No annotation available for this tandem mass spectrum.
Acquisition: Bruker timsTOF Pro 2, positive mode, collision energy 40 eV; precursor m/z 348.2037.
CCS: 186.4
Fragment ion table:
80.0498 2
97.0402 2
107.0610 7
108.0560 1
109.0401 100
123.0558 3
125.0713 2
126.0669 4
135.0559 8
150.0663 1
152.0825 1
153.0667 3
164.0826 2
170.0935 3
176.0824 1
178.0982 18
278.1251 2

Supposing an [M+H]+ ion, M works out to 348.2037 - 1.0073 = 347.1964 Da.
24 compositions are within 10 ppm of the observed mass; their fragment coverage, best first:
C17H25N5O3 +2.0 ppm, 100%
C11H26N9O2P +4.9 ppm, 99%
C14H26FN5O4 -1.3 ppm, 97%
C15H24F3N5O +9.0 ppm, 95%
C22H25N3O -9.6 ppm, 94%
The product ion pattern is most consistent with C17H25N5O3 (mass error +2.0 ppm, RDBE 8).
Interpreting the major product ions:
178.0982 C9H12N3O+, loss of C8H14N2O2
135.0559 C7H7N2O+, loss of C10H19N3O2
126.0669 C5H8N3O+, loss of C12H18N2O2
109.0401 C5H5N2O+, loss of C12H21N3O2
107.0610 C6H7N2+, loss of C11H19N3O3
Here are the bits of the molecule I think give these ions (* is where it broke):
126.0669 *NC(=O)c1cc(C)nn1*
Structure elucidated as CCC(CC)n1nc(C)cc1C(=O)NC1COCC1Oc1cn[nH]c1; its formula is C17H25N5O3.
